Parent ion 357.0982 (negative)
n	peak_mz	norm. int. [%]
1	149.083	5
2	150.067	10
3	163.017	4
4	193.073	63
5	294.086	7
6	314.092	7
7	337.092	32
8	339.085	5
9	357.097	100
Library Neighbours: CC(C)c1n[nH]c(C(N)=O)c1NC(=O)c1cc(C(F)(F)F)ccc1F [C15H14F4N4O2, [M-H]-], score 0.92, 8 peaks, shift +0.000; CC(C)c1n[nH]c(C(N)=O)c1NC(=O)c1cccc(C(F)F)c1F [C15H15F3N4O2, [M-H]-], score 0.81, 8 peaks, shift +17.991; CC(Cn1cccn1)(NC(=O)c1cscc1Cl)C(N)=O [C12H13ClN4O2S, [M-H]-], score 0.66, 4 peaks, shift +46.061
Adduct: [M-H]-
Formula: C15H14F4N4O2
Smiles: CC(C)c1n[nH]c(C(N)=O)c1NC(=O)c1cccc(C(F)(F)F)c1F
Name: 4-[2-fluoro-3-(trifluoromethyl)benzamido]-3-(propan-2-yl)-1H-pyrazole-5-carboxamide
Instrument: Bruker timsTOF Pro 2
Collision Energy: 20 eV
Ccs: 188.4
